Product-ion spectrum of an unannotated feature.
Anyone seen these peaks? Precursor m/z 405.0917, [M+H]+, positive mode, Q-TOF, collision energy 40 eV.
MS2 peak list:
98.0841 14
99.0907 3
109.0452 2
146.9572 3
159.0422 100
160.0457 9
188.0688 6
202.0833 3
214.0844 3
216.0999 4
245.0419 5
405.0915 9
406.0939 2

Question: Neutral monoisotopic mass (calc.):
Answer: 404.0840
Question: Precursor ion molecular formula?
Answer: C17H20F3N2O2S2+
Question: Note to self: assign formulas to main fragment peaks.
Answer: 216.0999 C11H13F3N+, 188.0688 C9H9F3N+, 98.0841 C5H10N2+
Question: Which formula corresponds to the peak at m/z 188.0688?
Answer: C9H9F3N+
Question: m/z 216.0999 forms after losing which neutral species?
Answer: C6H7NO2S2
Question: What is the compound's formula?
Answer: C17H19F3N2O2S2
Question: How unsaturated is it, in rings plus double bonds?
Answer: 8
Question: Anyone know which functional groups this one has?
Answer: tertiary amine; sulfonamide; benzene ring; thiophene; trifluoromethyl
Question: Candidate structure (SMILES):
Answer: O=S(=O)(c1cccs1)N1CCCN(Cc2ccc(C(F)(F)F)cc2)CC1
